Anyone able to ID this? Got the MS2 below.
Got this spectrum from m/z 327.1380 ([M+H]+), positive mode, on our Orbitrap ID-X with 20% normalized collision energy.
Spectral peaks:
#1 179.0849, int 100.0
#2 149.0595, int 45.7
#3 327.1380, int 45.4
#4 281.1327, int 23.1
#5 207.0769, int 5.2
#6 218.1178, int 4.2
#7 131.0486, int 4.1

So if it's [M+H]+, the molecule itself is 327.1380 - 1.0073 = 326.1307 Da.
Elemental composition C15H22N2O4S (+2.1 ppm, RDBE 6), picked from 28 formulas within 5 ppm.
The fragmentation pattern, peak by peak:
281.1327 C14H21N2O2S+, loss of formic acid (or H2O + CO) (CH2O2)
218.1178 C13H16NO2+, loss of C2H7NO2S
179.0849 C6H15N2O2S+, loss of C9H8O2
149.0595 C9H9O2+, loss of C6H14N2O2S
Observed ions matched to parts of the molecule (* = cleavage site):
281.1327 *C(c1ccccc1C)N1CCC(S(=O)(=O)NCC)C1
218.1178 *C1CCN(C(C(=O)O)c2ccccc2C)C1
179.0849 *N1CCC(S(=O)(=O)NCC)C1
149.0595 *C(C(=O)O)c1ccccc1C
Pretty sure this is C1C(S(=O)(=O)NCC)CCN1C(C(=O)O)c1ccccc1C - formula checks out as C15H22N2O4S.
